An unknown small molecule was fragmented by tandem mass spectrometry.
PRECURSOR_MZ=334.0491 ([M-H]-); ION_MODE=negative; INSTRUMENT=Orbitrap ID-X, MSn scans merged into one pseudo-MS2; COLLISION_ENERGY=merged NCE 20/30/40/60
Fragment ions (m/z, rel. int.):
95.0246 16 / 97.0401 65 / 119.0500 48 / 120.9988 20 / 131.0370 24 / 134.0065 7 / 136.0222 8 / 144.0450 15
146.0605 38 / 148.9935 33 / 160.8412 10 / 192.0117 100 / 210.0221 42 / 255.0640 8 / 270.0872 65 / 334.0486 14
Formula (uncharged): C14H13N3O5S. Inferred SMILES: Cc1cc(NC(=O)C2=C(O)c3ccccc3S(=O)(=O)N2C)no1. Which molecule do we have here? isoxicam.
